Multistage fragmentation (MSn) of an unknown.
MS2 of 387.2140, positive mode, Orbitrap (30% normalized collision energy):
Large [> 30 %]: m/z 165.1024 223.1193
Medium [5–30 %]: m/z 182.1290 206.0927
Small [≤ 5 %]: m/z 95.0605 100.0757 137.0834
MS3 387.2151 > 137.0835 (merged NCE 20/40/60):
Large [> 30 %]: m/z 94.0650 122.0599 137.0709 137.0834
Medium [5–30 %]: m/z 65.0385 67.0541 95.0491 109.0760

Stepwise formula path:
C19H27N6O3+ -(C11H16N5O2)-> C8H11NO+
- Selected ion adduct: [M+H]+
- Which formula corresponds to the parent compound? C19H26N6O3
- Structure, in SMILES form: Cn1cc(C2OCCCC2NC(=O)Nc2ccc(N3CCOCC3)nc2)cn1
